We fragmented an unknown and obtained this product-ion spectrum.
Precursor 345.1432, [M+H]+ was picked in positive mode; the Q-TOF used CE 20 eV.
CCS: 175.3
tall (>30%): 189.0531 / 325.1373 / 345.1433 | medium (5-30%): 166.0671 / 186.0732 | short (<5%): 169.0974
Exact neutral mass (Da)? 344.1348
What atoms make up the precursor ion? C16H20F3N2O3+
Losses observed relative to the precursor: FH (hydrogen fluoride) to 325.1373
Which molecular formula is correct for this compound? C16H19F3N2O3
Connectivity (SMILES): COc1ccc(CNC(=O)NC2CC3CCC2O3)c(C(F)(F)F)c1
